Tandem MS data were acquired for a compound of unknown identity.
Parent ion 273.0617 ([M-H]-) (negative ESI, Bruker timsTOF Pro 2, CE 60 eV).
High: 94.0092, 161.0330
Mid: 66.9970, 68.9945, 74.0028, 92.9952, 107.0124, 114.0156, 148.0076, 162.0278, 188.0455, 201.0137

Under [M-H]-, neutral M equals 273.0617 + 1.0073 = 274.0690 Da.
Of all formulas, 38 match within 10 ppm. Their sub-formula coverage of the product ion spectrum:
C11H13F2N2O2P +2.6 ppm, 90%
C10H12F2N4OS -3.7 ppm, 90%
C10H9F3N4O2 +4.4 ppm, 97%
Only C10H9F3N4O2 explains m/z 68.9945, assigning it to CF3-; C11H13F2N2O2P does not.
Final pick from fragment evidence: C10H9F3N4O2, at +4.4 ppm, RDBE 7.
Explaining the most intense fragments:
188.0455 C9H6N3O2-, loss of CH2F3N
162.0278 C5H3F3N3-, loss of C5H5NO2
161.0330 C6H4F3N2-, loss of C4H4N2O2
114.0156 C5H2F2N-, loss of C5H6FN3O2
68.9945 CF3-, loss of C9H8N4O2
Fragment-to-structure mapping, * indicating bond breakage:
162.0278 *Nc1ccc(C(F)(F)F)nn1
68.9945 *C(F)(F)F
Output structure C1(=O)CC(Nc2ccc(C(F)(F)F)nn2)C(=O)N1C, formula C10H9F3N4O2.
